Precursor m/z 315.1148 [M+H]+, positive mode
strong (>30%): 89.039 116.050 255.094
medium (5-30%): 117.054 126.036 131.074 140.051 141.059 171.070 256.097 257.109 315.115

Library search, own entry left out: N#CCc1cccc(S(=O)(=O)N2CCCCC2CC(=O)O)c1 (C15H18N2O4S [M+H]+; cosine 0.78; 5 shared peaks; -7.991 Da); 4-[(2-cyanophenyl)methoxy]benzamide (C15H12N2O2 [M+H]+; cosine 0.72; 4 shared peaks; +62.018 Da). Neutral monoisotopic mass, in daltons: 314.1067. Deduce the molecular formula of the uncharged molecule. C17H15FN2O3. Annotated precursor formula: C17H16FN2O3+. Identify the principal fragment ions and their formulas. 257.109 C15H14FN2O+; 255.094 C15H12FN2O+; 171.070 C8H10FNO2+; 141.059 C7H8FNO+; 140.051 C7H7FNO+; 126.036 C6H5FNO+; 89.039 C7H5+. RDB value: 11. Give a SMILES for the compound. COCC(=O)Nc1ccc(OCc2cccc(C#N)c2)c(F)c1. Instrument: Bruker timsTOF Pro 2. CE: stepped 20/40/60 eV. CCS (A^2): 164.6.
